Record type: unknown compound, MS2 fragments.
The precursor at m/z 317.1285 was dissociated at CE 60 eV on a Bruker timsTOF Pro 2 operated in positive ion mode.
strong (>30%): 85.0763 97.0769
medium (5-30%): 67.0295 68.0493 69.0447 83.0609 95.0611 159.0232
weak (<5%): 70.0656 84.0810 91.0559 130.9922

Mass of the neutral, [M+H]+ basis: 317.1285 - 1.0073 = 316.1212 Da
formula_candidates=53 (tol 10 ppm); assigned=C12H20N4O4S; error=+2.2 ppm; rdbe=5
Main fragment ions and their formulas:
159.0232 C5H7N2O2S+, loss of C7H14N2O2
97.0769 C5H9N2+, loss of C7H12N2O4S
85.0763 C4H9N2+, loss of C8H12N2O4S
83.0609 C4H7N2+, loss of C8H14N2O4S
69.0447 C3H5N2+, loss of C9H16N2O4S
68.0493 C4H6N+, loss of C8H15N3O4S
67.0295 C3H3N2+, loss of C9H18N2O4S
Hence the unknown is CCn1cc(S(=O)(=O)N2CCN(C(=O)C(C)O)CC2)cn1, corresponding to C12H20N4O4S.
